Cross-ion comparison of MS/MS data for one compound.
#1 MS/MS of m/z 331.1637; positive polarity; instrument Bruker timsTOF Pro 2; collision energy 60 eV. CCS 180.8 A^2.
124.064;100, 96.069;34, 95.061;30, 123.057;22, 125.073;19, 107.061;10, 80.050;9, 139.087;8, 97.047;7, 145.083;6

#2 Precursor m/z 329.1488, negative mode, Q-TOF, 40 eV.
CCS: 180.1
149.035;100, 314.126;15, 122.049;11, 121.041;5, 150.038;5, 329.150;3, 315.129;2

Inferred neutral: 330.1564 from 331.1637 as [M+H]+, 330.1561 from 329.1488 as [M-H]-
FORMULA: C16H21F3N2O2
FRAGMENTS: from the [M+H]+ precursor, 139.087 C7H11N2O+, 124.064 C6H8N2O+, 107.061 C6H7N2+, 96.069 C5H8N2+, 80.050 C5H6N+
SMILES: COc1ccc(NC(=O)CC2CCC(C(F)(F)F)CC2)c(C)n1
